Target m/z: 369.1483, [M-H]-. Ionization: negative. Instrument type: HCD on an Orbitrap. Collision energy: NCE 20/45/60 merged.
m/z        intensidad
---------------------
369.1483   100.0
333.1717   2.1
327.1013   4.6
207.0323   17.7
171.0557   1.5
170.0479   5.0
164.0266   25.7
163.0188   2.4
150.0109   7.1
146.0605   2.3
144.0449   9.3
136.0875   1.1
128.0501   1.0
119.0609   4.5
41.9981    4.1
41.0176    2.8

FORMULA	C20H23ClN4O
SMILES	c1cc(Cl)c2c(CC(=O)NC3CCCc4cn(C(C)C)nc43)c[nH]c2c1
NAME	2-(4-chloro-1H-indol-3-yl)-N-[2-(propan-2-yl)-4,5,6,7-tetrahydro-2H-indazol-7-yl]acetamide
